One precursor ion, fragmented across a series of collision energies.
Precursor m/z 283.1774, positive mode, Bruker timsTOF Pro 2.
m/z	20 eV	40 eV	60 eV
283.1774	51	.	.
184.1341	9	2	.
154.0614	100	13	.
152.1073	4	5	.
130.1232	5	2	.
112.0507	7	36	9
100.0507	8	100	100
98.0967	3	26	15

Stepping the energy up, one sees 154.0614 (C6H8N3O2+) lose its lead to 100.0507 (C3H6N3O+).
Question: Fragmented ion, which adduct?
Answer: [M+H]+
Question: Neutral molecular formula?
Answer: C13H22N4O3
Question: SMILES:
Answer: COC1CN(C(=O)CCn2ncn(C)c2=O)CCC1C
